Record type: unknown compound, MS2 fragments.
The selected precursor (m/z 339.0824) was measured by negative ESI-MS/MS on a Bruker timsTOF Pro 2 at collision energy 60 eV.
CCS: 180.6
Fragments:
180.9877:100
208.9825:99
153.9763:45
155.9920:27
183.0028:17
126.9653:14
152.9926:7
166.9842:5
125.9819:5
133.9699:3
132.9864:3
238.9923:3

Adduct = [M-H]-
Formula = C15H17FN2O4S
Groups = amide, methoxy, benzene ring, thiazole, aryl fluoride
Smiles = c1(OC)cc(F)cc2sc(NC(=O)COCC3CCOC3)nc12
Name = N-(6-fluoro-4-methoxy-1,3-benzothiazol-2-yl)-2-[(oxolan-3-yl)methoxy]acetamide
